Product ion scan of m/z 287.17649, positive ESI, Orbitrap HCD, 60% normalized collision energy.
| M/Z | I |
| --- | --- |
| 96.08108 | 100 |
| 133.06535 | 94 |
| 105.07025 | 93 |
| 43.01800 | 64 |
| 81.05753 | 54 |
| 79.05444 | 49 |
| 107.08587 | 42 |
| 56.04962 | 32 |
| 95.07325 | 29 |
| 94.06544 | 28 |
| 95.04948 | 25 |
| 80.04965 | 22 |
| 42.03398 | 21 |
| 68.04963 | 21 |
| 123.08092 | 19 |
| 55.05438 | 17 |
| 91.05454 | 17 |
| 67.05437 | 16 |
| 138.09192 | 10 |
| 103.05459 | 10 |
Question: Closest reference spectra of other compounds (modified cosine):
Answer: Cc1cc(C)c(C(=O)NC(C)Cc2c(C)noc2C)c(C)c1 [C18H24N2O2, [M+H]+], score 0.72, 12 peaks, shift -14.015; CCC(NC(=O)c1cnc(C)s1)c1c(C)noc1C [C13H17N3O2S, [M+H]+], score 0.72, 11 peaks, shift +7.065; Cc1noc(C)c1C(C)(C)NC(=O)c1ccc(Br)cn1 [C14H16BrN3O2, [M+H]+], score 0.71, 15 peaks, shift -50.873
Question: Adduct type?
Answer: [M+H]+
Question: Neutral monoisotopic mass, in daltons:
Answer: 286.1681
Question: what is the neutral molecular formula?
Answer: C17H22N2O2
Question: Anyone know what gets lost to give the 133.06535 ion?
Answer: C8H14N2O
Question: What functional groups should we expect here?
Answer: amide, benzene ring
Question: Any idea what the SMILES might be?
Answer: CCC(NC(=O)c1ccc(C)cc1C)c1c(C)noc1C
